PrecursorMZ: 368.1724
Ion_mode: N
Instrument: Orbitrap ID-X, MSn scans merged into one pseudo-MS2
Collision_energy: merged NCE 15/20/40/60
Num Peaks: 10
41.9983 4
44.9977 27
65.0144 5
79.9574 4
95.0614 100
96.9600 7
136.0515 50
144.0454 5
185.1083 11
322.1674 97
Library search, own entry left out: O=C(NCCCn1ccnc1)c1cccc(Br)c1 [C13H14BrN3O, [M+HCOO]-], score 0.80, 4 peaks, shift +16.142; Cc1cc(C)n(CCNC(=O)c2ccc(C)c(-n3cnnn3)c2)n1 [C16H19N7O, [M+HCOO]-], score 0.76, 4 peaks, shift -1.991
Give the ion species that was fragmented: [M+HCOO]-
Give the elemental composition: C18H21N5O
Molecular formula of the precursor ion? C19H22N5O3-
Which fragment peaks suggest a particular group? 41.9983 = cyanate
Q: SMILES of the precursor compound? c1cc(Cn2nc(C)cc2C)cc(C(=O)Nc2c(C)n[nH]c2C)c1
